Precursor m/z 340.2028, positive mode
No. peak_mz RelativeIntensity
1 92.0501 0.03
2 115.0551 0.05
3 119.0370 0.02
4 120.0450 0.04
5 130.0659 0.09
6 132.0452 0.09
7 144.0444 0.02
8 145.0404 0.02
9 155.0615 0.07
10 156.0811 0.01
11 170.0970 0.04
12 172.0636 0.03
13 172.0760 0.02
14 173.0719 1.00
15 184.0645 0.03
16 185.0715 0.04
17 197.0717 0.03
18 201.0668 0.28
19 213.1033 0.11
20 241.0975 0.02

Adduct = [M+H]+
Formula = C20H25N3O2
Smiles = CCN(CC1CC1)C(=O)CCc1nc2ccccc2c(=O)n1C1CC1
Instrument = Bruker timsTOF Pro 2
Collision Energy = 60 eV
Ccs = 185.9
